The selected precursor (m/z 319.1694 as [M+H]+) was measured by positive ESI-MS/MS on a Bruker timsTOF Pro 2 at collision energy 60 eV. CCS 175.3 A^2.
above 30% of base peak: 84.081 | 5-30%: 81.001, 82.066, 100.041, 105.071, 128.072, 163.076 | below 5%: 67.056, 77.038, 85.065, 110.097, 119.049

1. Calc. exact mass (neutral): 318.1613
2. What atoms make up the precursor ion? C14H27N2O4S+
3. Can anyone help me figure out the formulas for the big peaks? 128.072 C6H10NO2+, 85.065 C5H9O+, 84.081 C5H10N+, 82.066 C5H8N+, 81.001 CH5O2S+, 67.056 C5H7+
4. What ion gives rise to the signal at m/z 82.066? C5H8N+
5. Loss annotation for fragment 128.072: C8H17NO2S
6. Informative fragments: 84.081 = tetrahydropyridinium (piperidine type)
7. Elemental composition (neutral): C14H26N2O4S
8. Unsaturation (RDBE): 3
9. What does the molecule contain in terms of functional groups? sulfone, urea, piperidine
10. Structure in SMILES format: CCOC1CCN(C(=O)NCC2(CS(C)(=O)=O)CC2)CC1
